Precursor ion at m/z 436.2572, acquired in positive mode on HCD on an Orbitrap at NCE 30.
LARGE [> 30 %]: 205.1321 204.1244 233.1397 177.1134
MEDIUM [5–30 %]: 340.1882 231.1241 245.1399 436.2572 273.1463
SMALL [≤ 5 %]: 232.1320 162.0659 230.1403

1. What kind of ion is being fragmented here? [M+H]+
2. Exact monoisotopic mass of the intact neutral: 435.2495
3. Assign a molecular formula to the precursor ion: C22H30N9O+
4. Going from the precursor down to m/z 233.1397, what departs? C10H13N5
5. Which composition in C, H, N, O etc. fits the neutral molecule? C22H29N9O
6. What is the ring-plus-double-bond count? 13
7. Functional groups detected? amide, aniline nitrogen, pyrrolidine
8. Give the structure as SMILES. C(=O)(c1ccc(N2CCCC2)nn1)N(C)C1CN(c2ccc3nnc(C(C)(C)C)n3n2)C1
